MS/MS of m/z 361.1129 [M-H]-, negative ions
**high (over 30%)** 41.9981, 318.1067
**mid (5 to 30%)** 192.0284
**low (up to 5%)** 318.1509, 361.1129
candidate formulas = C12H28ClN2O4PS (+1.6 ppm), C12H22N6O3S2 (+1.9 ppm), C17H19FN4O2S (-3.0 ppm), C17H25ClFO3P (-3.3 ppm), C11H19ClN8O4 (-4.4 ppm); 56 CHNOPSFCl formulas within 5 ppm
formula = C17H19FN4O2S
precursor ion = C17H18FN4O2S-
class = Thiophenes / Thiophene carboxylic acids and derivatives
smiles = NC(=O)Nc1cc(-c2cccc(F)c2)sc1C(=O)NC1CCCNC1
instrument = Orbitrap ID-X
collision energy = NCE 15
